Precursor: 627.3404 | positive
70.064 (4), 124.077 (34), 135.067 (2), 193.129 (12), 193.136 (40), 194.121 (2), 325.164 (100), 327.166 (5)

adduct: [2M+Na]+
neutral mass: 302.1743
formula: C16H22N4O2
rdbe: 8
groups: tertiary amine; pyrrolidine
smiles: CC(C)c1cnc(CN2CCCC2c2noc(C3CC3)n2)o1
instrument: Bruker timsTOF Pro 2
collision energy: stepped 20/40/60 eV
ccs: 248.0
